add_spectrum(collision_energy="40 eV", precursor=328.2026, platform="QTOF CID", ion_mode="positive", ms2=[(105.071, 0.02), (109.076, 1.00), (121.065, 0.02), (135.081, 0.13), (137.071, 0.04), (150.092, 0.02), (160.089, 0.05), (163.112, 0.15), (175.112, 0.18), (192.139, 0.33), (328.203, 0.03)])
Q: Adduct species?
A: [M+H]+
Q: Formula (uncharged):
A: C19H25N3O2
Q: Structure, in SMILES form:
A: COc1ccc2c(c1)C(C)CN(C(=O)Cc1c(C)n[nH]c1C)CC2
